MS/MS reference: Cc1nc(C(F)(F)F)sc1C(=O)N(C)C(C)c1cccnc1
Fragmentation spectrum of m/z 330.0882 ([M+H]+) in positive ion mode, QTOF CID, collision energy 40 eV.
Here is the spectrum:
+++ [30-100%] | 207.020 [C7H6F3N2S+]; 106.066; 193.989 [C6H3F3NOS+]
++ [5-30%] | 108.081 [C7H10N+]; 121.077; 148.003; 80.050; 330.088 [C14H15F3N3OS+]; 312.078 [C14H13F3N3S+]; 135.092
+ [0-5%] | 78.035; 93.058; 79.042; 77.039; 165.994 [C5H3F3NS+]; 104.050 [C7H6N+]
Collision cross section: 177.6
